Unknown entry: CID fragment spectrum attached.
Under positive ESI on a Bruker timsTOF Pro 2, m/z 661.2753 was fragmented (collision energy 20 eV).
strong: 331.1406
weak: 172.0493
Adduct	[2M+H]+
Formula	C16H18N4O4
Smiles	O=C(O)CN(C(=O)c1ccc(-n2cncn2)cc1)C1CCOCC1
